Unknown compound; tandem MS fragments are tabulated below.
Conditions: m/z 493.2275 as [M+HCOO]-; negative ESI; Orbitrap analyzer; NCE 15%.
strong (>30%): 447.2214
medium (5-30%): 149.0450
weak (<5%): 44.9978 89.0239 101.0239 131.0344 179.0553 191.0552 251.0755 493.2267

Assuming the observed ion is [M+HCOO]-, M is 493.2275 - 44.9982 = 448.2293 Da.
73 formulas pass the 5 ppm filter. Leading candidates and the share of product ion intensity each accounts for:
C20H31F3N4O4 -1.0 ppm, 100%
C15H37N4O9P -1.2 ppm, 100%
C21H36O10 -3.5 ppm, 100%
Fragment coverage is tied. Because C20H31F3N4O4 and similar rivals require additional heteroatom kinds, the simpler C21H36O10 is chosen (-3.5 ppm; RDBE 4).
Explained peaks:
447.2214 C21H35O10-, loss of formic acid from the adduct (CH2O2)
149.0450 C5H9O5-, loss of C17H28O7
101.0239 C4H5O3-, loss of C18H32O9
89.0239 C3H5O3-, loss of C19H32O9
Fragment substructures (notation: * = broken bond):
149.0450 *OC1OCC(O)(CO)C1O
101.0239 *C1OCC(*)(O)C1O
Predicted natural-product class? Terpenoids / Monoterpenoids / Acyclic monoterpenoids
Name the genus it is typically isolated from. Hypoxis
So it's CC(C)=CCCC(C)=CCOC1OC(COC2OCC(O)(CO)C2O)C(O)C(O)C1O, which fits C21H36O10.
